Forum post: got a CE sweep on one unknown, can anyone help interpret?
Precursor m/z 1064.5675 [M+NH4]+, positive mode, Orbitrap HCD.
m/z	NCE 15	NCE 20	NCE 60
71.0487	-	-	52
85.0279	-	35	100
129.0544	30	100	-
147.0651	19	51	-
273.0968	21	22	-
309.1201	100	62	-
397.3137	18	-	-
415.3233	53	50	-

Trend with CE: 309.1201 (C12H21O9+) dominant early, 85.0279 (C4H5O2+) dominant late.
formula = C51H82O22
class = Lipids and lipid-like molecules > Steroids and steroid derivatives
np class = Terpenoids > Steroids > Spirostane steroids
smiles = CC1CCC2(OC1)OC1CC3C4CC=C5CC(OC6OC(CO)C(OC7OC(CO)C(O)C(OC8OC(CO)C(O)C(O)C8O)C7O)C(O)C6OC6OC(C)C(O)C(O)C6O)CCC5(C)C4CCC3(C)C1C2C
name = Zingiberen newsaponin
reported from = Balanites aegyptiaca, Dioscorea zingiberensis, Dioscorea villosa, among others
